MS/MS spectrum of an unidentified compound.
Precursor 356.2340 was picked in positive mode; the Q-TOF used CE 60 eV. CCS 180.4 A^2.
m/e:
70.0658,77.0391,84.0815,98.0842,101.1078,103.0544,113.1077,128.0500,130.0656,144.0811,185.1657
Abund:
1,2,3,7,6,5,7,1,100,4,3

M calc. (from [M+H]+): 356.2340 - 1.0073 = 355.2267 Da
10 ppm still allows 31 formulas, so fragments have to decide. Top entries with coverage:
C21H29N3O2 +2.1 ppm, 100%
C14H26FN9O +6.4 ppm, 99%
C17H25N9 +9.7 ppm, 98%
Most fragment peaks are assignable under C21H29N3O2, so it is kept (+2.1 ppm, RDBE 9).
With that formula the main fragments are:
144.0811 C10H10N+, loss of C11H20N2O2
130.0656 C9H8N+, loss of C12H22N2O2
113.1077 C6H13N2+, loss of C15H17NO2
101.1078 C5H13N2+, loss of C16H17NO2
98.0842 C5H10N2+, loss of C16H20NO2
Portions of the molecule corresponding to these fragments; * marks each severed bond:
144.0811 *CCc1ccc2[nH]ccc2c1
130.0656 *Cc1ccc2[nH]ccc2c1
101.1078 *N1CCN(*)C(C)C1
98.0842 *N1CCN(*)C(C)C1
Structure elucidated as CC1CN(C2CCOCC2)CCN1C(=O)CCc1ccc2[nH]ccc2c1; its formula is C21H29N3O2.
